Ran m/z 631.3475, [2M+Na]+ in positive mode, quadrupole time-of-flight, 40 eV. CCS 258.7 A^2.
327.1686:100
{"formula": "C17H24N2O3"}
